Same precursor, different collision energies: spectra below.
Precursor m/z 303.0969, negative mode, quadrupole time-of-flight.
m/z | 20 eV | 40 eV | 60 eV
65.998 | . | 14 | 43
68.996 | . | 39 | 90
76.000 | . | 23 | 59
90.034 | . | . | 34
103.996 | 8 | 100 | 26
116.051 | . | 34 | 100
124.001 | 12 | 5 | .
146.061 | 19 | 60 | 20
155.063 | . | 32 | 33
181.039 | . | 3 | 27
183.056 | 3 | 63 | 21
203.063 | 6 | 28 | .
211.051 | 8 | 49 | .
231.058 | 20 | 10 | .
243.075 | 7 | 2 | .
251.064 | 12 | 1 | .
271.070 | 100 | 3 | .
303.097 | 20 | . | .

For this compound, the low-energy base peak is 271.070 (C12H10F3N2O2-) and the high-energy base peak is 116.051 (C8H6N-).
1. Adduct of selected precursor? [M-H]-
2. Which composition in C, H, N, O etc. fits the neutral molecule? C13H15F3N2O3
3. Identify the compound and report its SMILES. COC(=O)CNc1cc(C(=O)NCC(F)(F)F)ccc1C
